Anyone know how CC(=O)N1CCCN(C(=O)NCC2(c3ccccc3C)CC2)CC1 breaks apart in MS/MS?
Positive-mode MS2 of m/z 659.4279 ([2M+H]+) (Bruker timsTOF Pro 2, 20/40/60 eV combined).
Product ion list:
dominant (>30%): 143.1166; 330.2175. intermediate (5-30%): 127.0870; 169.0998. minor (<5%): 100.0766; 101.1086; 145.1228; 169.0964; 173.1270.
Ion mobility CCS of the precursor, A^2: 253.6
